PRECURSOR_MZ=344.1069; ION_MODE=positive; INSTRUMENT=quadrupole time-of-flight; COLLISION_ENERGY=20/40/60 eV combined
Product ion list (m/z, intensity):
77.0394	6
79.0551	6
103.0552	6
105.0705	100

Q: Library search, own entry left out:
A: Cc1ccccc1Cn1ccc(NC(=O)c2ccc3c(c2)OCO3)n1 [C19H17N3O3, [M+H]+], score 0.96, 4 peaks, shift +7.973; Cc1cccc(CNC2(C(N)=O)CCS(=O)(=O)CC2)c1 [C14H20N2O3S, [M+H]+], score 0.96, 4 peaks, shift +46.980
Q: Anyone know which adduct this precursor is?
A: [M+H]+
Q: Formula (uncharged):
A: C17H17N3O3S
Q: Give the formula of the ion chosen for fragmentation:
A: C17H18N3O3S+
Q: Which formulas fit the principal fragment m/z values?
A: 105.0705 C8H9+; 103.0552 C8H7+; 77.0394 C6H5+
Q: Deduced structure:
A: Cc1ccccc1CN(C)C(=O)Cn1nc(-c2cccs2)oc1=O
